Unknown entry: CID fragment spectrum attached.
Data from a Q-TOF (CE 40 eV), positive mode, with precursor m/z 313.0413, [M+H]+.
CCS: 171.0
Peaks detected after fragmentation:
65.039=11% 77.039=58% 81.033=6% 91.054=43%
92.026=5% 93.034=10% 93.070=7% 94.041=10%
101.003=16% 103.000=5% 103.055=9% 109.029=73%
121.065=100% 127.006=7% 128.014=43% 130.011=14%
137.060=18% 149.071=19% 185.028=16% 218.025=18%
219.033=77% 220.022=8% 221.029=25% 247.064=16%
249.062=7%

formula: C13H13ClN2O3S
name: N-(5-chloropyridin-2-yl)-4-ethoxybenzene-1-sulfonamide
smiles: CCOc1ccc(S(=O)(=O)Nc2ccc(Cl)cn2)cc1
